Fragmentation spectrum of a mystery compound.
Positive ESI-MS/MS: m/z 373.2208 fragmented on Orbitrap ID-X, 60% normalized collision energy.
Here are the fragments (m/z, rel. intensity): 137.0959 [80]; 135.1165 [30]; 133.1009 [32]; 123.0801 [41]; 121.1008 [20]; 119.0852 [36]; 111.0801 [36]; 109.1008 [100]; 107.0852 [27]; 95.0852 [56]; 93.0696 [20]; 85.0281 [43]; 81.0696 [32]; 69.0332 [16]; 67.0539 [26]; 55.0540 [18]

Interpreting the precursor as [M+H]+ gives M = 373.2208 - 1.0073, i.e. 372.2135 Da.
A 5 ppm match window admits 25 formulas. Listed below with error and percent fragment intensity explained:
C23H32O2S +3.3 ppm, 100%
C19H32O7 -3.4 ppm, 100%
C15H28N6O5 +3.8 ppm, 100%
Tied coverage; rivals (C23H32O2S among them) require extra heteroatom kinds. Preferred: C19H32O7, -3.4 ppm, RDBE 4.
Working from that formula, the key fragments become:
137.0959 C9H13O+, loss of C10H20O6
123.0801 C8H11O+, loss of C11H22O6
119.0852 C9H11+, loss of C10H22O7
111.0801 C7H11O+, loss of C12H22O6
109.1008 C8H13+, loss of C11H20O7
95.0852 C7H11+, loss of C12H22O7
85.0281 C4H5O2+, loss of C15H28O5
Which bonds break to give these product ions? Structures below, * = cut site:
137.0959 *C1=C(C)C(=O)CCC1(C)C
Identification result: Megastigm-5-en-4-one 9-glucoside (C19H32O7) with SMILES O1C(CO)C(O)C(O)C(O)C1OC(C)CCC1=C(C)C(=O)CCC1(C)C.
FYI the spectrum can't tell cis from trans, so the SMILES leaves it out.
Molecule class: Fatty acyl glycosides
Biological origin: Lamium album
